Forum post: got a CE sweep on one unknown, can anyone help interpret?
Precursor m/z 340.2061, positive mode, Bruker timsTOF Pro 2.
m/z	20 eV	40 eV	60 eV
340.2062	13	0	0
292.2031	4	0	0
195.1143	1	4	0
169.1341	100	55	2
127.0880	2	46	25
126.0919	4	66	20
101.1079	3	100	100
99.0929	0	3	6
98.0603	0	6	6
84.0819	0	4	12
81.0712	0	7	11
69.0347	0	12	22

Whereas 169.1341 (C9H17N2O+) is the most intense fragment under gentle conditions, 101.1079 (C5H13N2+) prevails under harsh ones.
- What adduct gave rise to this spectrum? [M+H]+
- Exercise: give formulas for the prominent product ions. 169.1341 C9H17N2O+, 127.0880 C6H11N2O+, 126.0919 C7H12NO+, 101.1079 C5H13N2+, 84.0819 C5H10N+, 81.0712 C6H9+, 69.0347 C4H5O+
- Which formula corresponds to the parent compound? C17H29N3O2S
- Best-matching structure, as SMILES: C1CCN(C(=O)NC2CCCC(SC)C2)CCN1C(=O)C1CC1
- Name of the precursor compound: 4-cyclopropanecarbonyl-N-[3-(methylsulfanyl)cyclohexyl]-1,4-diazepane-1-carboxamide
